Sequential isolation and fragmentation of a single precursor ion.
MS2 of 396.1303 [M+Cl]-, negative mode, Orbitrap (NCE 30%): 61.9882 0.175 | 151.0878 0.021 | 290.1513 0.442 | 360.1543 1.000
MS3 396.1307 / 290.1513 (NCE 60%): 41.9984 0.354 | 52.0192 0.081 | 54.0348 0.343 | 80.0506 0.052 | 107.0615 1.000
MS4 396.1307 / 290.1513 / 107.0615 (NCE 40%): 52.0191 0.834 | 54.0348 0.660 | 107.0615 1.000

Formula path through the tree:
C16H22ClF3N3O3-, minus CH2ClF3 gives C15H20N3O3-, minus C9H13NO3 gives C6H7N2-
formula	C16H22F3N3O3
smiles	CC1Cc2c(C(=O)NC3CCC(O)(C(F)(F)F)CC3)n[nH]c2C(C)O1
